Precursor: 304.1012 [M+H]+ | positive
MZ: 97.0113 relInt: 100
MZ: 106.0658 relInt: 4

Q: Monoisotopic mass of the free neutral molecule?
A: 303.0929
Q: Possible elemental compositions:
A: C10H23Cl2N3OS (+0.1 ppm), C16H17NO3S (+3.3 ppm), C12H17NO8 (-4.9 ppm), C10H17ClF3N3O2 (-7.3 ppm); 44 CHNOPSFCl formulas within 10 ppm
Q: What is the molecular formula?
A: C16H17NO3S
Q: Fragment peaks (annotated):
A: 106.0658 C7H8N+; 97.0113 C5H5S+
Q: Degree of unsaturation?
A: 9
Q: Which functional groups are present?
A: carboxylic acid; amide; benzene ring; thiophene
Q: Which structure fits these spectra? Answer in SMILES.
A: CCC(C(=O)O)C(=O)N(Cc1ccsc1)c1ccccc1
Q: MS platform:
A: Bruker timsTOF Pro 2
Q: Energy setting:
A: 20/40/60 eV combined
Q: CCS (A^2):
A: 164.6
